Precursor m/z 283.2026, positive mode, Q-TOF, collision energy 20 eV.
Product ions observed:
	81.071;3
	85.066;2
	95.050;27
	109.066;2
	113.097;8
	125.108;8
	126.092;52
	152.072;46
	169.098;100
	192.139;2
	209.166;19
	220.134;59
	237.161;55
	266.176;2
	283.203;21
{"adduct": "[M+H]+", "formula": "C15H26N2O3", "smiles": "CCOC1(C(=O)NC2CCCC(C(N)=O)C2)CCCC1"}
